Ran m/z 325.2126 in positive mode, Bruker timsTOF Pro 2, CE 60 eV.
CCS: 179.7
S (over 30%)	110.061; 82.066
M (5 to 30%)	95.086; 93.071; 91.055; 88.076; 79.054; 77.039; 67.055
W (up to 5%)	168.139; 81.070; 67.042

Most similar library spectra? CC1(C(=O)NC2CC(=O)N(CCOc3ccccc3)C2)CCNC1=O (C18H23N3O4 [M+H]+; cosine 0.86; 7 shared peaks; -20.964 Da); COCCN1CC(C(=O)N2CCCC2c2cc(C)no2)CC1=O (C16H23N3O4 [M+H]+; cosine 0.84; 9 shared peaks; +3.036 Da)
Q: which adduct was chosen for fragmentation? [M+H]+
Give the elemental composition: C17H28N2O4
Contained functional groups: amide, lactam, methoxy, pyrrolidine
Annotated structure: COCCN1CC(C(=O)N2CCC3(CCOCC3)C2C)CC1=O
